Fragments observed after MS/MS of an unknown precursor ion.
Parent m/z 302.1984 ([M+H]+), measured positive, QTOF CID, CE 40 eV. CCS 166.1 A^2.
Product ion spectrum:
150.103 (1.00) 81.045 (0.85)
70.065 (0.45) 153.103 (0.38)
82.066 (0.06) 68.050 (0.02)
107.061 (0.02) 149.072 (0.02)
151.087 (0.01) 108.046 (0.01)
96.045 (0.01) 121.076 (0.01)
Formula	C16H23N5O
Smiles	c1(OC2CCN(Cc3c[nH]cn3)C2)ccnc(CN(C)C)c1
